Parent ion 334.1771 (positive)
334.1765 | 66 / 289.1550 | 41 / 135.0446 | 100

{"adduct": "[M+H]+", "formula": "C17H23N3O4", "fragments": "289.1550 C16H21N2O3+, 135.0446 C8H7O2+", "smiles": "C1CN(C2(C(N)=O)CCOC2)CCN1C(=O)c1ccccc1OC", "name": "3-[4-(2-methoxybenzoyl)piperazin-1-yl]oxolane-3-carboxamide", "instrument": "Bruker timsTOF Pro 2", "collision_energy": "20 eV", "ccs": "177.9"}
